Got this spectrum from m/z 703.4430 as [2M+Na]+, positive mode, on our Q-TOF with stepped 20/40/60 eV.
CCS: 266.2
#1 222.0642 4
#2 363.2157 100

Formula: C20H28N4O
Precursor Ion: C40H56N8NaO2+
Smiles: CCCN(C(=O)Nc1cnn(Cc2ccccc2)c1)C1CCCCC1
